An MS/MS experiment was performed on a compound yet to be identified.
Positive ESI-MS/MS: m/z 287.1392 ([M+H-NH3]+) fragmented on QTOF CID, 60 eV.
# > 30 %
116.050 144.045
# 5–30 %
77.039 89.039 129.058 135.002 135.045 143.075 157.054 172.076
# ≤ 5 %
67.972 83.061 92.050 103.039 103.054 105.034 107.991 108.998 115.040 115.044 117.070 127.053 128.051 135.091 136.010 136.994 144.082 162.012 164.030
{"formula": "C16H21N3O3", "name": "2-[1-(1-ethyl-1H-indol-3-yl)-N-(2-methoxyethyl)formamido]acetamide", "smiles": "CCn1cc(C(=O)N(CCOC)CC(N)=O)c2ccccc21"}
